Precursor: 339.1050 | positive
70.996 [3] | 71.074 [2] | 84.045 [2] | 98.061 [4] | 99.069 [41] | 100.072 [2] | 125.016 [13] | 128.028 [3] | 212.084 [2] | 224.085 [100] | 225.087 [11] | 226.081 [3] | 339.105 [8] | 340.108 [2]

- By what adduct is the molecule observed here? [M+H]+
- Candidate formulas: C10H22ClF2N2O4P (+1.0 ppm), C8H18F4N6S2 (+2.0 ppm), C15H19ClN4OS (+2.7 ppm); 88 CHNOPSFCl formulas within 10 ppm
- Best-fit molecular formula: C15H19ClN4OS
- What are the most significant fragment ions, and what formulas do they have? 128.028 C4H6N3S+; 125.016 C7H6Cl+; 98.061 C5H8NO+
- What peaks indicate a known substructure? 125.016 = chlorobenzyl
- Predicted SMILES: CN1CCOC(C(NCc2csnn2)c2ccc(Cl)cc2)C1
- Instrument: Bruker timsTOF Pro 2
- CE: 20/40/60 eV combined
- CCS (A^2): 177.2
